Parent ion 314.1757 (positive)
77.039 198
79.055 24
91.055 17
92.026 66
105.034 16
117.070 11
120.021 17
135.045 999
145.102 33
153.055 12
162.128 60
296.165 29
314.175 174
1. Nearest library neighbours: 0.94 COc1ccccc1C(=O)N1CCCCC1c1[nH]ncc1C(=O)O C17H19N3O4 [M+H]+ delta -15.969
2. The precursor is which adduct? [M+H]+
3. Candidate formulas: C19H23NO3 (+2.0 ppm), C9H24FN7O2S (-3.8 ppm), C14H29F2NS2 (-8.1 ppm), C16H27NO3S (-8.8 ppm), C17H22F3NO (+9.8 ppm); 27 CHNOPSFCl formulas within 10 ppm
4. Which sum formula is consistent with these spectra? C19H23NO3
5. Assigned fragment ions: 162.128 C11H16N+; 145.102 C11H13+; 135.045 C8H7O2+; 92.026 C6H4O+; 77.039 C6H5+
6. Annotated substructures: amide; alcohol; methoxy; benzene ring
7. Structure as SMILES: O=C(NCC(C)(CO)Cc1ccccc1)c1ccccc1OC
8. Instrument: Bruker timsTOF Pro 2
9. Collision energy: stepped 20/40/60 eV
10. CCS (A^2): 172.7
